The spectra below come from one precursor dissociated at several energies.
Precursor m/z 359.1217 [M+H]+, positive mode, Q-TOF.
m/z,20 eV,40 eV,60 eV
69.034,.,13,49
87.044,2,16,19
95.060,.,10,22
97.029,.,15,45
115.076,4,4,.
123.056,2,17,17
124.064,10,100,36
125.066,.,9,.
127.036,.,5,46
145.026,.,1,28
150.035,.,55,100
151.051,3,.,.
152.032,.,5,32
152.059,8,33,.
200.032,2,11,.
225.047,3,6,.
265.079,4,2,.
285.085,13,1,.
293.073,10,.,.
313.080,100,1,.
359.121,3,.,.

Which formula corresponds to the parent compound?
C16H17F3N2O4
Identify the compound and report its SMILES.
CCOC1(c2nnc(COc3ccccc3C(F)(F)F)o2)CCOC1
